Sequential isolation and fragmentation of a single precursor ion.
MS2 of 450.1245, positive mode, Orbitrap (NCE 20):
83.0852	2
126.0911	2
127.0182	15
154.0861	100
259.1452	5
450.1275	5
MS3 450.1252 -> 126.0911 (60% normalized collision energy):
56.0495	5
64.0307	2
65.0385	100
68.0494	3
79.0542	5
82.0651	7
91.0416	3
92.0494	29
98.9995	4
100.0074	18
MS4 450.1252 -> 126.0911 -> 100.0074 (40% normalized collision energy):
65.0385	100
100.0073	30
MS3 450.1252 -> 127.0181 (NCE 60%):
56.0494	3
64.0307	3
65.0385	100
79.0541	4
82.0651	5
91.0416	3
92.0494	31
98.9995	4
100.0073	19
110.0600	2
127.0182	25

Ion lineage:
C21H25ClN3O4S+ -(C14H13ClN2O3S)-> C7H12NO+
C21H25ClN3O4S+ -(C12H22ClN3O3S)-> C9H3O+
Adduct: [M+H]+
Formula: C21H24ClN3O4S
Smiles: CCC1CC(C(=O)Nc2ccc(C)c(S(=O)(=O)Nc3ccc(Cl)cc3)c2)CC(=O)N1
